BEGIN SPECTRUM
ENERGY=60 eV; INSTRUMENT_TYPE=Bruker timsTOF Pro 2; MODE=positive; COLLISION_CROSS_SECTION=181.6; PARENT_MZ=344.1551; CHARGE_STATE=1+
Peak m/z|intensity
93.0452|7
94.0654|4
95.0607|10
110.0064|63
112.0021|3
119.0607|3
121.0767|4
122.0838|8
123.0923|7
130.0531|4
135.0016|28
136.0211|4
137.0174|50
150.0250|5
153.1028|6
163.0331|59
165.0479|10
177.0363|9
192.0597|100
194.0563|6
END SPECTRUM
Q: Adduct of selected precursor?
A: [M+H]+
Q: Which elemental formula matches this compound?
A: C17H21N5OS
Q: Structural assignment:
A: CCc1nc(NCC2CCOC2c2ccnn2C)c2ccsc2n1
